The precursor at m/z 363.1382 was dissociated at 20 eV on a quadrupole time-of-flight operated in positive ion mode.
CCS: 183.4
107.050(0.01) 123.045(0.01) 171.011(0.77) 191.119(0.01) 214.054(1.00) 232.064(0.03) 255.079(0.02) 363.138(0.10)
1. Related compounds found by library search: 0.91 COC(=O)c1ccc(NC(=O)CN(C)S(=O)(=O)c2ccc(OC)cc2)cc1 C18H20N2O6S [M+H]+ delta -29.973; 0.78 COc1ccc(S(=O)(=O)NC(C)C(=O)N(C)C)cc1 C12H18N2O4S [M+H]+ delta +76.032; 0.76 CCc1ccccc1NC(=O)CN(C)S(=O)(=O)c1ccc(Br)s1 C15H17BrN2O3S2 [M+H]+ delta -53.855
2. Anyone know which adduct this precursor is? [M+H]+
3. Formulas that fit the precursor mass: C18H22N2O4S (+2.5 ppm), C22H14N6 (+8.1 ppm), C15H18N6O5 (-8.1 ppm); 105 CHNOPSFCl formulas within 10 ppm
4. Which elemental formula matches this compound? C18H22N2O4S
5. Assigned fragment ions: 214.054 C9H12NO3S+, 171.011 C7H7O3S+
6. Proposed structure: c1(NC(=O)CN(C)S(=O)(=O)c2ccc(OC)cc2)c(C)cccc1C
